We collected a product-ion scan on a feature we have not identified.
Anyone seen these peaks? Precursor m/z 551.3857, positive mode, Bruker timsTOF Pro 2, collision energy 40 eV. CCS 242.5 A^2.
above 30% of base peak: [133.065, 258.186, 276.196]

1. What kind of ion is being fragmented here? [2M+H]+
2. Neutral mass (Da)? 275.1885
3. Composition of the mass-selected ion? C34H51N2O4+
4. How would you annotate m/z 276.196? C17H26NO2+
5. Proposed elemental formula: C17H25NO2
6. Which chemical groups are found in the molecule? amide, alcohol, benzene ring, piperidine
7. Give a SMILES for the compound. CCCC1(O)CCN(C(=O)c2c(C)cccc2C)CC1
